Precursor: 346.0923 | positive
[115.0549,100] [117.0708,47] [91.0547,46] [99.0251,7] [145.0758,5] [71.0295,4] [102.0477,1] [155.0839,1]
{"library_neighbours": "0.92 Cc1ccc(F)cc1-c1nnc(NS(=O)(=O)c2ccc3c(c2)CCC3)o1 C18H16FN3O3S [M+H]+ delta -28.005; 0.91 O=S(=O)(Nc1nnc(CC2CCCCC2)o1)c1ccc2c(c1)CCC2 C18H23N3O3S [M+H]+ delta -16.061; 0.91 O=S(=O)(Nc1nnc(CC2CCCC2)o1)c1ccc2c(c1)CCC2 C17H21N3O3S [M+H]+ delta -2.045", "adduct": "[M+H]+", "formula": "C15H17F2NO4S", "groups": "carboxylic acid; sulfonamide; benzene ring; piperidine", "smiles": "O=C(O)C1CN(S(=O)(=O)c2ccc3c(c2)CCC3)CCC1(F)F", "name": "1-(2,3-dihydro-1H-indene-5-sulfonyl)-4,4-difluoropiperidine-3-carboxylic acid", "instrument": "Bruker timsTOF Pro 2", "collision_energy": "60 eV", "ccs": "171.2"}
